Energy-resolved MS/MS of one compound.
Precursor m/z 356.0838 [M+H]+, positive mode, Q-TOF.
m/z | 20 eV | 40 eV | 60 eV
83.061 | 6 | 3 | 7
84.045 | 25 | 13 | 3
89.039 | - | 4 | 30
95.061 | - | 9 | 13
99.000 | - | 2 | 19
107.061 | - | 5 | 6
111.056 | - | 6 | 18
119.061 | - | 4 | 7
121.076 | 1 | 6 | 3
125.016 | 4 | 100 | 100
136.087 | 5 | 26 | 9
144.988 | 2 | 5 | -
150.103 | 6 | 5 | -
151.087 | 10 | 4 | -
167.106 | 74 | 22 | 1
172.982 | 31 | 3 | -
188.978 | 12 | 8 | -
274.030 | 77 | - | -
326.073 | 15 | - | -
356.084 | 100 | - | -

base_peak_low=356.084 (C15H19ClN3O3S+); base_peak_high=125.016 (C7H6Cl+)
- What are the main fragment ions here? 326.073 C14H17ClN3O2S+, 274.030 C11H13ClNO3S+, 188.978 C7H6ClO2S+, 172.982 C7H6ClOS+, 136.087 C7H10N3+, 125.016 C7H6Cl+, 111.056 C5H7N2O+, 95.061 C5H7N2+
- Elemental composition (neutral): C15H18ClN3O3S
- What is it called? 4-chloro-2-methyl-N-[(2R,3S)-2-(1-methyl-1H-pyrazol-4-yl)oxolan-3-yl]benzene-1-sulfonamide
- Output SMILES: Cc1cc(Cl)ccc1S(=O)(=O)NC1CCOC1c1cnn(C)c1
